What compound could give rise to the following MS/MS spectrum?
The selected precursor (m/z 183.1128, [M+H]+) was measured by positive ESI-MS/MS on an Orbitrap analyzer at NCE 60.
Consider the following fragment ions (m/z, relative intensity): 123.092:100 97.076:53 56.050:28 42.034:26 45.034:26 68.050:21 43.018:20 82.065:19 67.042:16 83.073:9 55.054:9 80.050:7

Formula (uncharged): C9H14N2O2
Suggested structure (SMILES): Cc1n[nH]c(C)c1C(C)CC(=O)O
Substance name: 3-(3,5-dimethyl-1H-pyrazol-4-yl)butanoic acid
